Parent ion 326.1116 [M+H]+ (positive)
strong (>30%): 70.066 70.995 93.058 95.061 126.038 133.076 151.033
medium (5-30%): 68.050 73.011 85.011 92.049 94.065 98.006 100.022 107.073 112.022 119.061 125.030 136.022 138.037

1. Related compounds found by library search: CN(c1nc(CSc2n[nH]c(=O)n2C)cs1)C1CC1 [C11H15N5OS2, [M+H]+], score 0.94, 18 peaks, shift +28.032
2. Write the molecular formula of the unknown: C13H19N5OS2
3. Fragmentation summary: 151.033 C7H7N2S+, 100.022 C4H6NS+, 95.061 C5H7N2+, 70.066 C4H8N+, 68.050 C4H6N+
4. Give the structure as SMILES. CCCn1c(O)nnc1SCc1csc(N(C)C2CC2)n1
5. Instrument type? Bruker timsTOF Pro 2
6. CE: 60 eV
7. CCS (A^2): 174.6
